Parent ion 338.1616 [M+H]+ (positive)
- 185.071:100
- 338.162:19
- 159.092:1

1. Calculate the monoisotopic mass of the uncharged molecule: 337.1539
2. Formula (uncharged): C18H19N5O2
3. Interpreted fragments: 185.071 C11H9N2O+
4. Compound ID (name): N-[(1S,2R,3R)-3-hydroxy-2-(1H-pyrazol-1-yl)cyclobutyl]-3-methyl-1-phenyl-1H-pyrazole-4-carboxamide
5. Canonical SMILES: Cc1nn(-c2ccccc2)cc1C(=O)NC1CC(O)C1n1cccn1
6. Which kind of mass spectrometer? Bruker timsTOF Pro 2
7. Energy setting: 20 eV
8. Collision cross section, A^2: 184.5
